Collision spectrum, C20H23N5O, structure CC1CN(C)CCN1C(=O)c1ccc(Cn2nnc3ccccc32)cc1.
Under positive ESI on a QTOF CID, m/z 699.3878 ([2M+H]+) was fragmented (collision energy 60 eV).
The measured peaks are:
strong (>30%): 231.1498 [C14H19N2O+] 236.0822 [C14H10N3O+]
medium (5-30%): 91.0544 [C7H7+] 112.0998 [C6H12N2+] 113.1076 [C6H13N2+] 162.0922 [C10H12NO+] 203.1557 [C13H19N2+] 350.1971 [C20H24N5O+]
CCS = 264.2
